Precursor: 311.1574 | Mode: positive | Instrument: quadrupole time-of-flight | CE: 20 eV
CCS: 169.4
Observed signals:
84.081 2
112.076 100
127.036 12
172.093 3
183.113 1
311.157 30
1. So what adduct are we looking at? [M+H]+
2. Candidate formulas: C18H24ClFO (+0.5 ppm), C17H24FO2P (+1.1 ppm), C16H20F2N2O2 (+2.7 ppm), C11H21ClF2N6 (+5.5 ppm), C11H18F4N6 (-9.0 ppm); 27 CHNOPSFCl formulas within 10 ppm
3. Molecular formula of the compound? C16H20F2N2O2
4. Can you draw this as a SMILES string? c1(F)cc(F)ccc1CN(CC)C(=O)C1CCCC(=O)N1C
